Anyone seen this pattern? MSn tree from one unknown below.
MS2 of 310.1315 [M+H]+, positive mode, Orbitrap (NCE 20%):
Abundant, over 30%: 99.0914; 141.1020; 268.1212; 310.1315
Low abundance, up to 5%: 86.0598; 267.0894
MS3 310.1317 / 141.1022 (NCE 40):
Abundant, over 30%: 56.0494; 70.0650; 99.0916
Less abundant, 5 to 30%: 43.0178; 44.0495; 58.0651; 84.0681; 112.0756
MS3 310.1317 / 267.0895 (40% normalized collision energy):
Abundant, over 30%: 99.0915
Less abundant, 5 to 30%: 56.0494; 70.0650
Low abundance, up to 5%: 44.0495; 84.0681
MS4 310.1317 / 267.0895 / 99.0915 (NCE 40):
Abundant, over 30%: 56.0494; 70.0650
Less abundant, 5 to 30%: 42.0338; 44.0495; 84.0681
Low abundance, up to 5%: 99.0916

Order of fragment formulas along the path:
C15H21ClN3O2+, minus C8H8ClNO gives C7H13N2O+
C15H21ClN3O2+, minus C2H5N gives C13H16ClN2O2+, minus C8H5ClO2 gives C5H11N2+
- So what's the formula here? C15H20ClN3O2
- Canonical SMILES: CC(=O)N1CCN(CC(=O)Nc2cc(Cl)ccc2C)CC1
